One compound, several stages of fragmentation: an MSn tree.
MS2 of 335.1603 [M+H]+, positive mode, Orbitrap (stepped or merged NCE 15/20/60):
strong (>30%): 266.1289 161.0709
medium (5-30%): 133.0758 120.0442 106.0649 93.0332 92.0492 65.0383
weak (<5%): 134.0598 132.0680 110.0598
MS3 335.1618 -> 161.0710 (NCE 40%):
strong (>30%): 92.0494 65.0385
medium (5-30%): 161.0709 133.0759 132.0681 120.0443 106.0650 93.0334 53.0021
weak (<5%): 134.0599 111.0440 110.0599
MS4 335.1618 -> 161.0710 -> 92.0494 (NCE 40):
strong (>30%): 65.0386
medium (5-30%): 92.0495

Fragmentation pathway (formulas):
C18H19N6O+ -(C9H10N4)-> C9H9N2O+ -(C3H3NO)-> C6H6N+
Formula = C18H18N6O
Smiles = Cc1ncc(C(=O)Nc2ccc(Cn3cncn3)cc2)c(C2CC2)n1
